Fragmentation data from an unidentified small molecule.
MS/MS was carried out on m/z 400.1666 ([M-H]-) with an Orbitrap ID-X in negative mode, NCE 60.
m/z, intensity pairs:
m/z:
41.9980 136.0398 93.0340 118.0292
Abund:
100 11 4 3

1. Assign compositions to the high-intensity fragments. 136.0398 C7H6NO2-; 93.0340 C6H5O-; 41.9980 CNO-
2. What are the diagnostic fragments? 41.9980 = cyanate
3. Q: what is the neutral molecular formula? C24H23N3O3
4. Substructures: amide; benzene ring; pyridine
5. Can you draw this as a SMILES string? O=C(Nc1ccc(CNC(=O)c2ccccc2OCC2CC2)cc1)c1ccncc1
